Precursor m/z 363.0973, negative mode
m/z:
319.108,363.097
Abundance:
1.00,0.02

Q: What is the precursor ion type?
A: [M-H]-
Q: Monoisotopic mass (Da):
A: 364.1059
Q: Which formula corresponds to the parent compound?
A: C20H16N2O5
Q: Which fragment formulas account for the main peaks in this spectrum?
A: 319.108 C19H15N2O3-
Q: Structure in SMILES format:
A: CCC1(O)C(=O)OCc2c1cc1n(c2=O)Cc2cc3c(O)cccc3nc2-1
Q: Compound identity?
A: 10-Hydroxycamptothecin
Q: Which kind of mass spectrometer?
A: Orbitrap ID-X
Q: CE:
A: NCE 15
